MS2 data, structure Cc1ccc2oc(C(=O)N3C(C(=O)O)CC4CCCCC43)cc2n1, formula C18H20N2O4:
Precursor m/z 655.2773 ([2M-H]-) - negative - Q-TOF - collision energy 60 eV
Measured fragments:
> 30 %: 132.0461,283.1448
5–30 %: 255.1494,327.1351
≤ 5 %: 160.0387
